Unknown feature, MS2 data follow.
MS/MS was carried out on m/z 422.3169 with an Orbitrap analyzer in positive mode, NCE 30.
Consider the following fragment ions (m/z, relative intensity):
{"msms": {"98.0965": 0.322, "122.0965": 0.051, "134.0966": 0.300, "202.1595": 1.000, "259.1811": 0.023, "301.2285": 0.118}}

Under [M+H]+, neutral M equals 422.3169 - 1.0073 = 421.3096 Da.
Neutral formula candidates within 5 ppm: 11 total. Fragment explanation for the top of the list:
C27H39N3O +0.7 ppm, 100%
C24H40FN3O2 -2.0 ppm, 100%
C20H36FN9 +4.4 ppm, 92%
Candidate C27H39N3O preferred (+0.7 ppm, RDBE 10); candidates such as C24H40FN3O2 achieve the same coverage only with more heteroatom kinds.
Top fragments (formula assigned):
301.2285 C19H29N2O+, loss of C8H11N
202.1595 C14H20N+, loss of C13H20N2O
134.0966 C9H12N+, loss of C18H28N2O
122.0965 C8H12N+, loss of C19H28N2O
98.0965 C6H12N+, loss of C21H28N2O
Product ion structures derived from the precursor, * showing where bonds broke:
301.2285 *C1(CNC(=O)Nc2c(C(C)C)cccc2C(C)C)CCCC1
202.1595 *CC1(c2ccc(N(C)C)cc2)CCCC1
122.0965 *c1ccc(N(C)C)cc1
98.0965 *NCC1(*)CCCC1
The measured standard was Nevanimibe (C27H39N3O), SMILES CC(C)c1cccc(C(C)C)c1NC(=O)NCC1(c2ccc(N(C)C)cc2)CCCC1.
